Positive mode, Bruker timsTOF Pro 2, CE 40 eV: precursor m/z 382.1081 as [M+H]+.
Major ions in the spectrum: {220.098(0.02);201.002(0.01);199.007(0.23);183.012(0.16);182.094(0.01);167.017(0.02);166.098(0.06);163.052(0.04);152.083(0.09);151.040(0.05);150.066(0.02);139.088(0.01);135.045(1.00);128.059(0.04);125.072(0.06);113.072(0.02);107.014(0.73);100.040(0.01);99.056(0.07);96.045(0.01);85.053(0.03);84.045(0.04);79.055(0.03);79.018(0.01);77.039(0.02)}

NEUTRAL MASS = 381.0995
FORMULA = C16H19N3O6S
GROUPS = sulfonamide, benzene ring, morpholine
SMILES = CCc1nnc(C2CN(S(=O)(=O)c3cccc4c3OCCO4)CCO2)o1
